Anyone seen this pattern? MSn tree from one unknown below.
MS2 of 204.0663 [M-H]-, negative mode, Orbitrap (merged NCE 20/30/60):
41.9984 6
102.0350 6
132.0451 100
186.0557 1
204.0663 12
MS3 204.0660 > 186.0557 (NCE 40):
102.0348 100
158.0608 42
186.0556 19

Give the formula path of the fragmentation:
C11H10NO3- -(H2O)-> C11H8NO2-
Question: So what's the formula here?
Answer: C11H11NO3
Question: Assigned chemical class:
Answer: Organoheterocyclic compounds / Isoindoles and derivatives
Question: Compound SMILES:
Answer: O=C(O)CCN1Cc2ccccc2C1=O
